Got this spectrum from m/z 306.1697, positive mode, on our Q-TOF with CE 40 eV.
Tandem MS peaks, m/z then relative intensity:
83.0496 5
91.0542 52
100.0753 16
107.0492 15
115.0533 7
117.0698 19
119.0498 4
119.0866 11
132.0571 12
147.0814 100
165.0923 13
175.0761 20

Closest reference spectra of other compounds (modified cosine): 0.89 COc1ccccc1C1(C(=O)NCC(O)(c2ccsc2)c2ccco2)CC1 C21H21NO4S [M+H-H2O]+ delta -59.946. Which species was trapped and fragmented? [M+H]+. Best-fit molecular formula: C17H23NO4. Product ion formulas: 175.0761 C11H11O2+; 147.0814 C10H11O+; 91.0542 C7H7+. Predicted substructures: ester, amide, methoxy, benzene ring. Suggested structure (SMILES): COC(=O)CC(C)(NC(=O)C1CC1C)c1cccc(OC)c1.
